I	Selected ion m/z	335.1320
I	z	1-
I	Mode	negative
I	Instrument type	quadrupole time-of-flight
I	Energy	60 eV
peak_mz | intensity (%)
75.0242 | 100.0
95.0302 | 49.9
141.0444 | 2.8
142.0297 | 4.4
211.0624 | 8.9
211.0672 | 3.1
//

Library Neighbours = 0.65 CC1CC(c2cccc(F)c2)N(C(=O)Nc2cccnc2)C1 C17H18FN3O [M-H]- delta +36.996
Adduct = [M-H]-
Neutral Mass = 336.1386
Candidate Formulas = C21H21ClN2 (-0.1 ppm), C16H18F2N4O2 (-1.5 ppm), C19H17FN4O (+1.9 ppm), C15H23ClF2N2O2 (-6.9 ppm), C14H20N6O2S (+7.2 ppm); 59 CHNOPSFCl formulas within 10 ppm
Formula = C19H17FN4O
Rdbe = 13
Groups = amide; benzene ring; aryl fluoride
Smiles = O=C(Nc1ccc(-c2nnc3n2CCCC3)cc1)c1ccccc1F
